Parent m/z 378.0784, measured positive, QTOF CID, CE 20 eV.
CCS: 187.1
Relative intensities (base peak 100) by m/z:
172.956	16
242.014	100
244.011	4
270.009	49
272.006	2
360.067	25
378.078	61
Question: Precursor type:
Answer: [M+H]+
Question: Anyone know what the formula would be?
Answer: C18H17Cl2N3O2
Question: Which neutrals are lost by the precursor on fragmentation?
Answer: H2O (water) to 360.067
Question: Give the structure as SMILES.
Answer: O=C(NCc1ccccn1)C1CCCN1C(=O)c1ccc(Cl)c(Cl)c1
